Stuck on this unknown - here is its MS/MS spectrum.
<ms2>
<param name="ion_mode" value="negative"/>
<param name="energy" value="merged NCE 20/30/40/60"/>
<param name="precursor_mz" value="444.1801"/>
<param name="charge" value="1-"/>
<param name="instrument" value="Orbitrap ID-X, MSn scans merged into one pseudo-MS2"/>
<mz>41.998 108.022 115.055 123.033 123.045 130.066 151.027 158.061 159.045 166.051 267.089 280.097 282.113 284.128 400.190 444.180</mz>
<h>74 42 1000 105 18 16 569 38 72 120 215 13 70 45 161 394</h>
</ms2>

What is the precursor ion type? [M-H]-. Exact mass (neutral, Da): 445.1889. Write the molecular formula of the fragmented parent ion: C27H26NO5-. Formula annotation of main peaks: 400.190 C26H26NO3-, 267.089 C16H13NO3-, 115.055 C9H7-. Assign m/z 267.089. C16H13NO3-. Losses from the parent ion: CO2 (carbon dioxide) to 400.190. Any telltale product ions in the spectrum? 41.998 = cyanate. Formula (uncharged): C27H27NO5. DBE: 15. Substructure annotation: carboxylic acid; amide; methoxy; benzene ring. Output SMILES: COc1ccc(C(=O)NC2(C(=O)O)Cc3ccccc3C2)cc1OCCc1cccc(C)c1.
